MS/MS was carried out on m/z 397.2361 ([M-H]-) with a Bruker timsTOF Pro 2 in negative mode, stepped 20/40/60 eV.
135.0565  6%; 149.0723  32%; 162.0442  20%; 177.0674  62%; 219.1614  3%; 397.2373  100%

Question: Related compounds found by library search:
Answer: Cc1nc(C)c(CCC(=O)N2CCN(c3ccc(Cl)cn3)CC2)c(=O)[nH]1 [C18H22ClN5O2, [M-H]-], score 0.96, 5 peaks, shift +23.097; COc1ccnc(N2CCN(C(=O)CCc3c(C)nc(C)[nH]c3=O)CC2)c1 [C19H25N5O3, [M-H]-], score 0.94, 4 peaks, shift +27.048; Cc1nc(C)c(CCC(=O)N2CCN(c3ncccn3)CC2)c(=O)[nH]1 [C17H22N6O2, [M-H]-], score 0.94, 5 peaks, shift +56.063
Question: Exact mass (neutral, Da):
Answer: 398.2430
Question: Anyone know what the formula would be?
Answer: C21H30N6O2
Question: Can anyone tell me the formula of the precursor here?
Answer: C21H29N6O2-
Question: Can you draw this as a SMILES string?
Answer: Cc1nc(C)c(CCC(=O)N2CCN(c3ccc(CN(C)C)cn3)CC2)c(=O)[nH]1
